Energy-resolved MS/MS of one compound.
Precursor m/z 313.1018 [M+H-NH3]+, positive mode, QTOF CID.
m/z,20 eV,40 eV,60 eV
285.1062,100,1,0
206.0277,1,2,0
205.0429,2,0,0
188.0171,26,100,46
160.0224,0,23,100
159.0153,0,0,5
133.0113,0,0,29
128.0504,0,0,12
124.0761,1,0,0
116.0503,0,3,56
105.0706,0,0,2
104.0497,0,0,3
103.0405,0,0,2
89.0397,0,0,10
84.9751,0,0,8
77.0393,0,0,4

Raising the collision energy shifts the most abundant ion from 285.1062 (C16H17N2OS+) to 160.0224 (C9H6NS+).
FORMULA	C17H19N3O2S
SMILES	NC(=O)C1(NC(=O)c2csc(-c3ccccc3)n2)CCCCC1
